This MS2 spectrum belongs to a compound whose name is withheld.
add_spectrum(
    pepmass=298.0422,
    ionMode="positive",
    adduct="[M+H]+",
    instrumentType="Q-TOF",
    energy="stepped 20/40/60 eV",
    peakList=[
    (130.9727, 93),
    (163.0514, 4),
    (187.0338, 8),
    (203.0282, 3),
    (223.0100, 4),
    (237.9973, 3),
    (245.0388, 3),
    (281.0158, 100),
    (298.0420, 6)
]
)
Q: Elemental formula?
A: C12H12ClN3O2S
Q: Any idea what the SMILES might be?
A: COc1ncc(NCc2sccc2Cl)cc1C(N)=O
